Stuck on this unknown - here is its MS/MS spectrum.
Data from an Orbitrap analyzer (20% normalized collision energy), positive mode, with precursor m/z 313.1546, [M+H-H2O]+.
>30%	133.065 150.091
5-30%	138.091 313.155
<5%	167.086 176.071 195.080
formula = C18H22N2O4
groups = alcohol; urea; benzene ring; furan
smiles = CCOc1ccc(NC(=O)NCC2(O)CCCc3occc32)cc1
